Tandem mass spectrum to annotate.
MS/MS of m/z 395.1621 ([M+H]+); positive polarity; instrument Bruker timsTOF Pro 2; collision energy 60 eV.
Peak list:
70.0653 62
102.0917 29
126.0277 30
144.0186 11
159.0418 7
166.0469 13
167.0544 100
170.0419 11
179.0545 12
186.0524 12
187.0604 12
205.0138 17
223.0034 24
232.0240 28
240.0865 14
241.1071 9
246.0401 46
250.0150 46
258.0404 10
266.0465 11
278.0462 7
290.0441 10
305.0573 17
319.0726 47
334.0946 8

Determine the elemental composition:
C17H25F3N2O3S
Proposed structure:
CCC1CN(c2ccc(S(C)(=O)=O)cc2C(F)(F)F)CCN1CCOC
Q: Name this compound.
2-ethyl-4-[4-methanesulfonyl-2-(trifluoromethyl)phenyl]-1-(2-methoxyethyl)piperazine
